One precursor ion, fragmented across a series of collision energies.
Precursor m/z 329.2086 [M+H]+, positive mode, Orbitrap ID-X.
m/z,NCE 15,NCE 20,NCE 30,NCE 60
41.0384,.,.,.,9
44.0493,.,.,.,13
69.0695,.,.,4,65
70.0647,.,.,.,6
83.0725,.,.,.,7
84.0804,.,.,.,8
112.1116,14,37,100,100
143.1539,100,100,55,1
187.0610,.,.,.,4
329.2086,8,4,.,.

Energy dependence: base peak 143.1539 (C8H19N2+) at low CE -> 112.1116 (C7H14N+) at high CE.
Fragments: 143.1539 C8H19N2+, 112.1116 C7H14N+, 69.0695 C5H9+, 44.0493 C2H6N+
Formula: C17H24N6O
Name: 1-(1,3-dimethylpiperidin-4-yl)-1-methyl-3-(2-phenyl-2H-1,2,3-triazol-4-yl)urea
Smiles: CC1CN(C)CCC1N(C)C(=O)Nc1cnn(-c2ccccc2)n1
